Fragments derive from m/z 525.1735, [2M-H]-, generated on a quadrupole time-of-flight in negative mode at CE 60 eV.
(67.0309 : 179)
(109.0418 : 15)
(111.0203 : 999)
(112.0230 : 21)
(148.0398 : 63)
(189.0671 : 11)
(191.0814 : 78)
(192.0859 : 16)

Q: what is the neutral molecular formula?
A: C12H13N3O4
Q: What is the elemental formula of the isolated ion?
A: C24H25N6O8-
Q: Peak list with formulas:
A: 111.0203 C4H3N2O2-, 67.0309 C3H3N2-
Q: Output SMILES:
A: Cc1coc(C(=O)NCCn2cnc(C(=O)O)c2)c1
